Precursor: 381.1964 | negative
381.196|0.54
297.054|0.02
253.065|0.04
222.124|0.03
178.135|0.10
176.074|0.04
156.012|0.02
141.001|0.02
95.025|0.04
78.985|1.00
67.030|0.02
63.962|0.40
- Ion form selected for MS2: [M-H]-
- Candidate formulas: C18H30N4O3S (-0.5 ppm), C11H24F6N8 (+2.3 ppm), C15H31FN4O4S (-3.5 ppm), C18H33ClF2N2S (+4.1 ppm); 27 CHNOPSFCl formulas within 5 ppm
- Composition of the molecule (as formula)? C18H30N4O3S
- PRECURSOR_FORMULA: C18H29N4O3S-
- From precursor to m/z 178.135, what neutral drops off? C8H13NO3S
- Which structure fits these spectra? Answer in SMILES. C1CCCCC1c1nn(C)cc1NC(=O)N1CCCC(CS(C)(=O)=O)C1
- Instrument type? Orbitrap ID-X, MSn scans merged into one pseudo-MS2
- Which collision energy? NCE 20/30/40/60 merged
